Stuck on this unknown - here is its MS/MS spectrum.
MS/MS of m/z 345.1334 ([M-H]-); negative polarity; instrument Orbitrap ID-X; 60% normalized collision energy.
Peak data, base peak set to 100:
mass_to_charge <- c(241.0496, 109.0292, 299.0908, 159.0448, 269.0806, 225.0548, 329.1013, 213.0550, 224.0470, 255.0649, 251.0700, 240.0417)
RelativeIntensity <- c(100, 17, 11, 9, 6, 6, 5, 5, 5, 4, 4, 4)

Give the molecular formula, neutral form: C19H22O6. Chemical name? Isotaxiresinol. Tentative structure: COc1cc2c(cc1O)C(c1ccc(O)c(O)c1)C(CO)C(CO)C2.
